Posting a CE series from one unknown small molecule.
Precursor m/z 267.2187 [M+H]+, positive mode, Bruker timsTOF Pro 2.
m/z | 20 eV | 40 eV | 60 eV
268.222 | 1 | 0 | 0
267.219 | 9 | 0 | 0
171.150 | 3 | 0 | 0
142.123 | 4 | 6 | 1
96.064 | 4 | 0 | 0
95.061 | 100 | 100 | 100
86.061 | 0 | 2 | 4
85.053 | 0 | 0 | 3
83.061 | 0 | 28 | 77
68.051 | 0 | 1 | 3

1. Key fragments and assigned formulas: 95.061 C5H7N2+; 83.061 C4H7N2+
2. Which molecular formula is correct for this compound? C14H26N4O
3. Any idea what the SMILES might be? CC(C)CN1CCOC(CNCc2cncn2C)C1
